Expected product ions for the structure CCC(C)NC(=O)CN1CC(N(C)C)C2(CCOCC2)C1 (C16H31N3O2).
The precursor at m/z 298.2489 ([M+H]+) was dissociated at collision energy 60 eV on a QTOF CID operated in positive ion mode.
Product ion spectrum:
Big peaks [above 30% of base peak]: 94.065 [C6H8N+] 152.108 [C9H14NO+]
Mid-size peaks [5-30%]: 71.061 [C3H7N2+] 77.039 [C6H5+] 79.055 [C6H7+] 80.049 [C5H6N+] 86.084 [C4H10N2+] 91.054 [C7H7+] 93.057 [C6H7N+] 93.069 [C7H9+] 96.081 [C6H10N+] 99.092 [C5H11N2+] 106.064 [C7H8N+] 108.081 [C7H10N+] 122.096 [C8H12N+] 124.076 [C7H10NO+]
CCS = 174.2
